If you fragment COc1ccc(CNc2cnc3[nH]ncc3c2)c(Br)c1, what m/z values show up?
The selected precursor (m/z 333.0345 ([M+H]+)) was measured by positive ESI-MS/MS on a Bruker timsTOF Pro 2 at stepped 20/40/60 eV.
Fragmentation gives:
198.9759 999 C8H8BrO+
333.0349 766 C14H14BrN4O+
134.0595 701 C8H8NO+
107.0487 439 C7H7O+
91.0549 244 C7H7+
120.0575 224 C6H6N3+
253.1089 176 C14H13N4O+
147.0672 168 C7H7N4+
80.0374 71
90.0471 61 C7H6+
77.0390 49 C6H5+
238.0858 44 C13H10N4O+
209.0817 42 C12H9N4+
89.0389 39 C7H5+
239.0927 34 C13H11N4O+
237.0773 33 C13H9N4O+
222.0900 30 C13H10N4+
133.0518 29 C6H5N4+
CCS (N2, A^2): 171.0
